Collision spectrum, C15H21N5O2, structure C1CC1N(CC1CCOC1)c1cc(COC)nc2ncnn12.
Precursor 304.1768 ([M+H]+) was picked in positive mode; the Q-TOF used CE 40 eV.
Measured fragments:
HIGH: [94.0657 [C6H8N+], 188.0934 [C9H10N5+], 220.1194 [C10H14N5O+]]
MID: [109.0512, 120.0560, 121.0514 [C5H5N4+], 133.0512 [C6H5N4+], 135.0668 [C6H7N4+], 147.0685 [C7H7N4+], 149.0700, 161.0826, 162.0885, 164.0623, 165.0774 [C7H9N4O+], 174.0791 [C8H8N5+], 192.0918, 193.1015, 304.1773 [C15H22N5O2+]]
CCS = 171.2
